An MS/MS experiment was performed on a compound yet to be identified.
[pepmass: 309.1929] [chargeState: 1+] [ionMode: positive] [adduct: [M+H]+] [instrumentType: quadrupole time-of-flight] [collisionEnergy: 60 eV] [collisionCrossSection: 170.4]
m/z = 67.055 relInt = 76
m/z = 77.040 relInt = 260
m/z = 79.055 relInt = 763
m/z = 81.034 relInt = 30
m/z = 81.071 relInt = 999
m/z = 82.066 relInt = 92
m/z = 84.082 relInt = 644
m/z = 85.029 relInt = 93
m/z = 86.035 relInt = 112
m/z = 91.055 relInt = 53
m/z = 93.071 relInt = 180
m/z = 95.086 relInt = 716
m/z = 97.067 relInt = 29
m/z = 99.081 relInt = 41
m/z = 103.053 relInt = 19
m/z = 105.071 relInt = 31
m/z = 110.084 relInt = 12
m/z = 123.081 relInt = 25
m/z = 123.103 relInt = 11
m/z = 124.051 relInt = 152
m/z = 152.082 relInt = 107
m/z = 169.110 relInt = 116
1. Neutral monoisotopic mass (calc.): 308.1848
2. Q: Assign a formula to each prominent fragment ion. 95.086 C7H11+; 84.082 C5H10N+; 81.071 C6H9+; 79.055 C6H7+; 77.040 C6H5+
3. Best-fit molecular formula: C15H24N4O3
4. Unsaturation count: 6
5. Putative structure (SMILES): CC1CCC(CCC(=O)N2CCC(n3cn[nH]c3=O)CC2)O1
